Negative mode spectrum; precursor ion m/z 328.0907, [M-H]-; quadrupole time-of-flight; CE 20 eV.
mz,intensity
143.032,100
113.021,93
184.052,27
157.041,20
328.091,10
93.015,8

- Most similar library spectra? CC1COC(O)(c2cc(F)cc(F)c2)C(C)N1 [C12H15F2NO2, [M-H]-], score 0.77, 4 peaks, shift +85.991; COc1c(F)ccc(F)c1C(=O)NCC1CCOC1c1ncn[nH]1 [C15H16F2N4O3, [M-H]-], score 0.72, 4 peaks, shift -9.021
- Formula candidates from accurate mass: C17H13F2N3O2 (+1.2 ppm), C10H20ClN3O7 (-3.0 ppm), C20H12FN3O (+4.7 ppm); 63 CHNOPSFCl formulas within 10 ppm
- Chemical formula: C17H13F2N3O2
- State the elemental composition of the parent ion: C17H12F2N3O2-
- Top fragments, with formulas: 184.052 C10H6N3O-; 143.032 C7H5F2O-; 113.021 C6H3F2-
- Assigned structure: COc1c(F)ccc(F)c1C(=O)Nc1cnn(-c2ccccc2)c1
